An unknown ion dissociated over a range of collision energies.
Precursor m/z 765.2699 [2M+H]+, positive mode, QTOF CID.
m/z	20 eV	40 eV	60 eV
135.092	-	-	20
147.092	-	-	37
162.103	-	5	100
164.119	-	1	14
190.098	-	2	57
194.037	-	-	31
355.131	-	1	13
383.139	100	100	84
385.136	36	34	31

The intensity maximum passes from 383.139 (C19H20ClN6O+) at low energy to 162.103 (C9H12N3+) at high energy.
Q: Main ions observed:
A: 383.139 C19H20ClN6O+; 190.098 C10H12N3O+; 164.119 C9H14N3+; 162.103 C9H12N3+; 147.092 C9H11N2+; 135.092 C8H11N2+
Q: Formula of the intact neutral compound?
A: C19H19ClN6O
Q: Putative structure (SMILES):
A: Cc1c(C(=O)N2CCc3c(ncn3C3CC3)C2)nnn1-c1cccc(Cl)c1
